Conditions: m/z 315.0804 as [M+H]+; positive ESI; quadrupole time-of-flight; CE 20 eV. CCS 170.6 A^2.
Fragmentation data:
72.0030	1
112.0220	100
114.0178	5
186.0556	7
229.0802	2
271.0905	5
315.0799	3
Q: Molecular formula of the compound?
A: C16H14N2O3S
Q: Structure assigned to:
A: (4-methyl-1,3-thiazol-2-yl)methyl 2-methyl-5-phenyl-1,3-oxazole-4-carboxylate
Q: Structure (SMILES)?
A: Cc1csc(COC(=O)c2nc(C)oc2-c2ccccc2)n1
